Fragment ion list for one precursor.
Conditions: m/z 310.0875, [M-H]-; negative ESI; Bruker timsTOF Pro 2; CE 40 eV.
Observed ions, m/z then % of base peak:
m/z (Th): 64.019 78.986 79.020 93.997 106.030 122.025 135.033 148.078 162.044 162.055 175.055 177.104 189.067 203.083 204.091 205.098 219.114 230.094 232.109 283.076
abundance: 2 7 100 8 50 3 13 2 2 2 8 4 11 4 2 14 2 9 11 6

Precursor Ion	C13H16N3O4S-
Fragments	205.098 C11H13N2O2-; 189.067 C10H9N2O2-; 135.033 C7H5NO2-; 106.030 C6H4NO-; 79.020 C5H3O-
Formula	C13H17N3O4S
Rdbe	7
Smiles	C(NC(=O)c1cc(C#N)oc1C)C1CCN(S(C)(=O)=O)C1
Name	5-cyano-N-[(1-methanesulfonylpyrrolidin-3-yl)methyl]-2-methylfuran-3-carboxamide
